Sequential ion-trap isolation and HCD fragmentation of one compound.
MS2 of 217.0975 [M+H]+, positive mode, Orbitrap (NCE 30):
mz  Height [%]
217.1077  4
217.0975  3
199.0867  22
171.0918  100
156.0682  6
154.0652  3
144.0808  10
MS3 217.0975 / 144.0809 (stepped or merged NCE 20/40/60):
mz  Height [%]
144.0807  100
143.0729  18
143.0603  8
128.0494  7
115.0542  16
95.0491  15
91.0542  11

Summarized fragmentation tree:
C12H13N2O2+, minus C2H3NO2 gives C10H10N+
- Formula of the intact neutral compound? C12H12N2O2
- Molecular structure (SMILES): Cn1nc(C2CC2C(=O)O)c2ccccc21
